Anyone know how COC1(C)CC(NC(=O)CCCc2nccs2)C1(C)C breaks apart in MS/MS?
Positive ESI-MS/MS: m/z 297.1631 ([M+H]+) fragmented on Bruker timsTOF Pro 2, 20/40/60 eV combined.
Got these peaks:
#MZ, I(rel), assignment
154.0331, 100, C7H8NOS+
126.0379, 53, C6H8NS+
297.1637, 28, C15H25N2O2S+
95.0862, 11, C7H11+
98.0065, 11, C4H4NS+
127.1124, 3, C8H15O+
67.0554, 2, C5H7+
Ion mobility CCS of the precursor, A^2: 175.4
